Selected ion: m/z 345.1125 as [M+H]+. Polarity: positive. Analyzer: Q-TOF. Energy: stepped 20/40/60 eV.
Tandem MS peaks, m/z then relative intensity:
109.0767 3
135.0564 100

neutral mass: 344.1040
formula: C17H17ClN4O2
fragments: 109.0767 C6H9N2+
smiles: Cc1cnccc1NC(=O)NC1CCN(c2ccc(Cl)cc2)C1=O
